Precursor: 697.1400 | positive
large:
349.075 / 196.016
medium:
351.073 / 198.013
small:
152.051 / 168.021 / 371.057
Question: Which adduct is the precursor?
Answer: [2M+H]+
Question: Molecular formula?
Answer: C17H14ClFN2O3
Question: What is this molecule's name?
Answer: N-[4-chloro-3-(6-fluoro-3,4-dihydro-2H-1,4-benzoxazine-4-carbonyl)phenyl]acetamide
Question: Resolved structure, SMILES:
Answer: N1(C(=O)c2cc(NC(C)=O)ccc2Cl)CCOc2ccc(F)cc21
Question: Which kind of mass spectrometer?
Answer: Bruker timsTOF Pro 2
Question: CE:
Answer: stepped 20/40/60 eV
Question: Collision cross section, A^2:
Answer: 235.1
